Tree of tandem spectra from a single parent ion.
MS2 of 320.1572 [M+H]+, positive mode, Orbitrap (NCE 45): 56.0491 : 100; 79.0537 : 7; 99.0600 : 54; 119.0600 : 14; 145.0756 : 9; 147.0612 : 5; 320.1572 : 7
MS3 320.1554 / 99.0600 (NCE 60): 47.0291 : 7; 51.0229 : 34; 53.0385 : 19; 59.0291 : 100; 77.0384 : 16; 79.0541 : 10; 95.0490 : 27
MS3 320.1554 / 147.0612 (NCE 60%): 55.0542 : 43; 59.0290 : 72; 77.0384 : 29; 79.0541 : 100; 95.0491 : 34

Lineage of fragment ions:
C17H20F2N3O+, minus C11H12FN3O gives C6H8F+
C17H20F2N3O+, minus C10H11N3 gives C7H9F2O+
1. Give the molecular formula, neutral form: C17H19F2N3O
2. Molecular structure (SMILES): O=C(C1CCC(F)(F)CC1)N1CC(n2cnc3ccccc32)C1
